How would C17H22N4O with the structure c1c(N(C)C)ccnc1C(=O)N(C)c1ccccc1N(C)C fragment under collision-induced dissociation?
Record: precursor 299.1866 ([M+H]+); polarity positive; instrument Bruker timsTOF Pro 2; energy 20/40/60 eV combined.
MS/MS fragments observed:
299.187;100|177.102;4|162.079;8|151.087;4|121.077;82|106.053;14|94.066;8|93.058;6|92.050;4|81.057;4|80.049;4|79.042;9
CCS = 165.3
